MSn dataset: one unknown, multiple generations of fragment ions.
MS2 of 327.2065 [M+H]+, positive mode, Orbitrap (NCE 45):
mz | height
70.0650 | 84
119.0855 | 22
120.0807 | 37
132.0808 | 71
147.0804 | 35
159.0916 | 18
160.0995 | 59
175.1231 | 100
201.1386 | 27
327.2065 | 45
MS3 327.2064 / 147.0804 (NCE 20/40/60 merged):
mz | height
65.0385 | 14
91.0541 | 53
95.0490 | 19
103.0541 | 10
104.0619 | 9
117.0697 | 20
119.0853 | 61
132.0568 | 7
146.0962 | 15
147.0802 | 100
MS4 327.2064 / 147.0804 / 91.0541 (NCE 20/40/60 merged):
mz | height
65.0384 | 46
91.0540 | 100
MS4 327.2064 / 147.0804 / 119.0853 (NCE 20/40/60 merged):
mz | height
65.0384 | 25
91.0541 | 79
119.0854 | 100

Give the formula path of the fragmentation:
C20H27N2O2+, minus C10H16N2O gives C10H11O+, minus C3H4O gives C7H7+
C20H27N2O2+, minus C10H16N2O gives C10H11O+, minus CO gives C9H11+
Q: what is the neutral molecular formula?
C20H26N2O2
Top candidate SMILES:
N1(c2ccccc2)CCN(CC(O)COc2ccc(C)cc2)CC1
Proper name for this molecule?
1-(4-methylphenoxy)-3-(4-phenylpiperazin-1-yl)propan-2-ol
